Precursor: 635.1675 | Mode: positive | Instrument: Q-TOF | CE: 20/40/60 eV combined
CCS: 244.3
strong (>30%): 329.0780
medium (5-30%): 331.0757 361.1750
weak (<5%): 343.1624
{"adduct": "[2M+Na]+", "neutral_mass": "306.0884", "formula": "C14H15ClN4O2", "rdbe": "9"}
